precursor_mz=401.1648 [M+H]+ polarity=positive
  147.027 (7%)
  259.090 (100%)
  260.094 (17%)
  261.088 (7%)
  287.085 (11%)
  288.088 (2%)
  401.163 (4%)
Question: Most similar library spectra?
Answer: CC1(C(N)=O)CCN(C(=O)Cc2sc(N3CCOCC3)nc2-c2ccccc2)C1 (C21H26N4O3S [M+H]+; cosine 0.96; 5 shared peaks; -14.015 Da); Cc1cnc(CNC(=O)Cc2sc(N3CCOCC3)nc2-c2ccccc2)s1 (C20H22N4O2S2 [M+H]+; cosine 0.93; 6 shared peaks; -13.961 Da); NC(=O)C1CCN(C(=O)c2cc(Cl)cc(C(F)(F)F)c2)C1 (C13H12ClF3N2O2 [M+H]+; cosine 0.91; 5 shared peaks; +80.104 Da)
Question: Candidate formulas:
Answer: C15H27F3N4OS2 (-0.8 ppm), C20H24N4O3S (+1.5 ppm), C13H21FN10O2S (+5.4 ppm), C20H27F2O4P (-9.9 ppm); 131 CHNOPSFCl formulas within 10 ppm
Question: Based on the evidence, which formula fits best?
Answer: C20H24N4O3S
Question: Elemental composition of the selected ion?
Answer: C20H25N4O3S+
Question: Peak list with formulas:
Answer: 287.085 C15H15N2O2S+; 259.090 C14H15N2OS+
Question: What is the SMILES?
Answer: NC(=O)C1CCCN1C(=O)Cc1sc(N2CCOCC2)nc1-c1ccccc1
Question: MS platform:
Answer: Bruker timsTOF Pro 2
Question: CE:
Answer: 40 eV
Question: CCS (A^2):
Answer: 200.1
